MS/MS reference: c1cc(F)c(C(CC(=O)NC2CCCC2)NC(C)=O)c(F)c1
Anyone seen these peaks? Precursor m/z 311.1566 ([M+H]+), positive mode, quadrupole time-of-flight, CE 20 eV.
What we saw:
Dominant (over 30%): 184.0574	226.0679 | Intermediate (5 to 30%): 86.0967	112.0763	142.0467	167.0307	252.1202	269.1462	311.1573 | Minor (up to 5%): 69.0704	110.0964	128.1076	141.0518	225.0840
CCS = 173.0
